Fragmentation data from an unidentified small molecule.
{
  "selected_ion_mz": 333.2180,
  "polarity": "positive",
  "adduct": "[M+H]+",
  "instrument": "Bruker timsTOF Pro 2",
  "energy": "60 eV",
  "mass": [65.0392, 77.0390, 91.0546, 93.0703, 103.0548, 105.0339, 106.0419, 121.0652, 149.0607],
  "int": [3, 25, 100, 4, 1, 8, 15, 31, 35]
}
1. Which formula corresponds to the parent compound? C19H28N2O3
2. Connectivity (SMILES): COc1cc(C(=O)N2CCN(CCC3CCCO3)CC2)ccc1C
